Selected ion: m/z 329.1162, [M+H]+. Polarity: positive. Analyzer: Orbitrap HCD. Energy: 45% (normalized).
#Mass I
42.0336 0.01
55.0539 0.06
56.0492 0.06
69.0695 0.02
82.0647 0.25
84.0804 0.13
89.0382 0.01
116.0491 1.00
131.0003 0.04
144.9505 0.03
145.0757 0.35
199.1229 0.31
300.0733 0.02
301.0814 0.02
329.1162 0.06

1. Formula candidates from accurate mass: C17H17ClN4O (-0.5 ppm), C17H16F4O2 (+0.9 ppm), C13H18FN4O3P (-3.4 ppm); 33 CHNOPSFCl formulas within 5 ppm
2. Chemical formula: C17H17ClN4O
3. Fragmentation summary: 199.1229 C13H15N2+, 145.0757 C9H9N2+, 116.0491 C8H6N+
4. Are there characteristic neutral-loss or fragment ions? 84.0804 = tetrahydropyridinium (piperidine type)
5. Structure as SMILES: c1nc(OC2CCN(Cc3cccc(C#N)c3)CC2)ncc1Cl
